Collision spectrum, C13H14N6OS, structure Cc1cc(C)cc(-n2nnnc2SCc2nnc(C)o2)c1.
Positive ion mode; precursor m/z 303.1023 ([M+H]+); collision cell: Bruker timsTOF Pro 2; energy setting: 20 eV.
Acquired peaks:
87.0014 11
88.9936 3
101.0175 3
129.0120 23
130.0199 100
132.0158 6
146.0841 22
177.0473 2
178.0563 60
180.0537 4
189.0492 3
191.0640 18
201.1137 7
202.1216 17
216.0595 4
217.0668 2
220.0908 3
247.1011 2
